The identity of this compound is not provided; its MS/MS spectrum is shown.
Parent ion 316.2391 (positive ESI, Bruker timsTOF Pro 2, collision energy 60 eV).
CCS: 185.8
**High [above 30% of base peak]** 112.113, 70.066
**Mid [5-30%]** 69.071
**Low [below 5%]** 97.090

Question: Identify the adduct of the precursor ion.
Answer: [M+H]+
Question: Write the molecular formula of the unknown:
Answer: C19H29N3O
Question: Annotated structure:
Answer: C(c1cccnc1)C1CCN(C(=O)CN2CCC(C)CC2)CC1
